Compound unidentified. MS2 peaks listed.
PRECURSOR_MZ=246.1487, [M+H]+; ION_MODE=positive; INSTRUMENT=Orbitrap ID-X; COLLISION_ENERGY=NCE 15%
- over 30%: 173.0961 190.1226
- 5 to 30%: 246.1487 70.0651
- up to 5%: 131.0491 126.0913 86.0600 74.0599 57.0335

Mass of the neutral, [M+H]+ basis: 246.1487 - 1.0073 = 245.1414 Da
Mass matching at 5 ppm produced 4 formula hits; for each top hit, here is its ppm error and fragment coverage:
C15H19NO2 -0.6 ppm, 100%
C10H20ClN5 +2.9 ppm, 70%
C8H19N7S -3.4 ppm, 4%
Note: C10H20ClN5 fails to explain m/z 126.0913, but C15H19NO2 accounts for it as C7H12NO+.
Fragments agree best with C15H19NO2, which has 7 rings plus double bonds and a -0.6 ppm error.
Main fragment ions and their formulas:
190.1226 C12H16NO+, loss of C3H4O
173.0961 C12H13O+, loss of C3H7NO
131.0491 C9H7O+, loss of C6H13NO
70.0651 C4H8N+, loss of C11H12O2
Structural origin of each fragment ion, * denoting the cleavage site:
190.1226 *NCC1CC1c1cccc2c1CCO2
173.0961 *CC1CC1c1cccc2c1CCO2
131.0491 *C(*)c1cccc2c1CCO2
70.0651 *NCC1CC1*
Identification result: Tasimelteon (C15H19NO2) with SMILES CCC(=O)NCC1CC1c1cccc2c1CCO2.
